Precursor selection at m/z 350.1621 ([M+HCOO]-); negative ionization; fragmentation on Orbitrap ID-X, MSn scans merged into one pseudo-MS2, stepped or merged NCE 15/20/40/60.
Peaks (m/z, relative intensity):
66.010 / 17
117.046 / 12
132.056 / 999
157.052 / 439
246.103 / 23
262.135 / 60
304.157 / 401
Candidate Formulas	C10H20F5N5 (0.0 ppm), C18H19N5 (-0.5 ppm), C17H23NO4 (+3.9 ppm), C15H20FN5O (-4.2 ppm); 8 CHNOPSFCl formulas within 5 ppm
Formula	C18H19N5
Smiles	CC(C)c1ccc(C2N=C(N)Nc3nc4ccccc4n32)cc1
